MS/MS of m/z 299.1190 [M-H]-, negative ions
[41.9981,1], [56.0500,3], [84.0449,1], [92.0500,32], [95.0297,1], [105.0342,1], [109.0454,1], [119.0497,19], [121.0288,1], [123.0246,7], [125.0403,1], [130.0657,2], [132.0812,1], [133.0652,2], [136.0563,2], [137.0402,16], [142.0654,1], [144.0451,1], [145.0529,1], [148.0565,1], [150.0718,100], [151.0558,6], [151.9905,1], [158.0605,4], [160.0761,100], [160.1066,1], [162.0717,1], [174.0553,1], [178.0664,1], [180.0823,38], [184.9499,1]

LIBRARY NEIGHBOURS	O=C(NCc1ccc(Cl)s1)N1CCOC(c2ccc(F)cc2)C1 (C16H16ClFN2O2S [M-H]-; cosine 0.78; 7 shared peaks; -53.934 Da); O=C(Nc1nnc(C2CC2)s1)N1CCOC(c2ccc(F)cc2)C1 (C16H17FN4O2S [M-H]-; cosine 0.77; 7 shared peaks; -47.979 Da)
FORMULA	C17H17FN2O2
SMILES	C1(c2ccc(F)cc2)CN(C(=O)Nc2ccccc2)CCO1
INSTRUMENT	Orbitrap ID-X
COLLISION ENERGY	NCE 30
